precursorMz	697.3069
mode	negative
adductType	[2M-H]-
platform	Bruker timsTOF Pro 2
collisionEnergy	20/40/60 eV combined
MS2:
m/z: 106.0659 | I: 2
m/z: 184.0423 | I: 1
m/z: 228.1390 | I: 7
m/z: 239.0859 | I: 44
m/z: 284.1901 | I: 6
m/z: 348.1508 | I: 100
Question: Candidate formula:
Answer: C16H23N5O2S
Question: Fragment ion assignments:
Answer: 239.0859 C11H15N2O2S-
Question: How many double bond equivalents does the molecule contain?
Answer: 8
Question: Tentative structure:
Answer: CCc1nc(CNc2ccc(C)c(S(=O)(=O)NC3CC3)c2C)n[nH]1
Question: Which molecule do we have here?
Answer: N-cyclopropyl-3-{[(5-ethyl-1H-1,2,4-triazol-3-yl)methyl]amino}-2,6-dimethylbenzene-1-sulfonamide
